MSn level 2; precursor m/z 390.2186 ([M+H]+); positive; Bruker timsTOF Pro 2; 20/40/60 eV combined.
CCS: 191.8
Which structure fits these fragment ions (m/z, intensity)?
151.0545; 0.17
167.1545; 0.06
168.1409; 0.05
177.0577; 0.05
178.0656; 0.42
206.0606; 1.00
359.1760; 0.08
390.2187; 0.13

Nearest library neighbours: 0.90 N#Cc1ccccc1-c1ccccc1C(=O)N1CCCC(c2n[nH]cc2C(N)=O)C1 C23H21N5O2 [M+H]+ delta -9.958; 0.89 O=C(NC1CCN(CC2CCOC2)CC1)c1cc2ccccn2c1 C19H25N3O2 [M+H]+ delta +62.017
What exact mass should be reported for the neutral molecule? 389.2103
Proposed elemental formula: C24H27N3O2
Give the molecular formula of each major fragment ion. 359.1760 C23H23N2O2+; 206.0606 C14H8NO+; 178.0656 C13H8N+; 177.0577 C13H7N+; 167.1545 C10H19N2+; 151.0545 C12H7+
Functional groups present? amide, nitrile, benzene ring
Give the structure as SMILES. CNC(=O)CC1(CNC(=O)c2ccccc2-c2ccccc2C#N)CCCCC1
Name: 2'-cyano-N-({1-[(methylcarbamoyl)methyl]cyclohexyl}methyl)-[1,1'-biphenyl]-2-carboxamide
